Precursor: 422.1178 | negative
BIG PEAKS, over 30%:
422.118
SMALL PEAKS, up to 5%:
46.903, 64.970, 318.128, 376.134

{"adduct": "[M-H]-", "candidate_formulas": "C17H19ClF5N5 (+0.4 ppm), C22H21N3O4S (-0.5 ppm), C14H20ClF2N7O4 (+4.1 ppm), C12H22ClF4N7OS (+4.6 ppm); 104 CHNOPSFCl formulas within 5 ppm", "formula": "C22H21N3O4S", "smiles": "c1ccc(CNS(=O)(=O)c2ccc3c(c2)C(=O)N(CC)c2ncccc2O3)cc1C", "instrument": "Orbitrap ID-X", "collision_energy": "NCE 20%"}
